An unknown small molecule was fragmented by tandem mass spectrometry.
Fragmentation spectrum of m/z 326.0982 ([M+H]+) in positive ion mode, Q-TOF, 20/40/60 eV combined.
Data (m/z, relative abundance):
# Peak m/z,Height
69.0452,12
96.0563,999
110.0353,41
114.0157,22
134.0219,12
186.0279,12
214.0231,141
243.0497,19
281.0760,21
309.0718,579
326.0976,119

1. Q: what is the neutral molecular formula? C12H10F3N7O
2. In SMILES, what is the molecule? Cn1ncc(CNC(=O)c2cc3nccc(C(F)(F)F)n3n2)n1
